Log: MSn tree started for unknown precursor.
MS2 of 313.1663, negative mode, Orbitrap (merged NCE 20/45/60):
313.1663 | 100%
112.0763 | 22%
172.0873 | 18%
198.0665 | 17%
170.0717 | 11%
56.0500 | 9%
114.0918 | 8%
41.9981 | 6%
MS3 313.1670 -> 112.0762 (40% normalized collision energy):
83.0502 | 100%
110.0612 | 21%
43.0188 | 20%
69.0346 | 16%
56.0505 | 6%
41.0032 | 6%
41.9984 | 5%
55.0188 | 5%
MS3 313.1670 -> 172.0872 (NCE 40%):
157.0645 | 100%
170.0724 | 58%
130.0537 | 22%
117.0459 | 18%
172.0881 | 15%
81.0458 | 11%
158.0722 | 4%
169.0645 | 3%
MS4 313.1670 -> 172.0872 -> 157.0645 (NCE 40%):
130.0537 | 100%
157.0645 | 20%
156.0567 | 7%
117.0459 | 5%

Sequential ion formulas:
C17H21N4O2- -(C11H11N3O)-> C6H10NO-
C17H21N4O2- -(C7H11NO2)-> C10H10N3- -(CH3)-> C9H7N3-
ADDUCT: [M-H]-
FORMULA: C17H22N4O2
SMILES: Cn1ccnc1-c1cccc(NC(=O)N2CCCC(CO)C2)c1
